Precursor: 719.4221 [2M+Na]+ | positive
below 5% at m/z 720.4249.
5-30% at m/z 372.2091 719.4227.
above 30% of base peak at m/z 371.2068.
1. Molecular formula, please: C18H28N4O3
2. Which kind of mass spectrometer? Bruker timsTOF Pro 2
3. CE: 20 eV
4. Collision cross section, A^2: 266.0
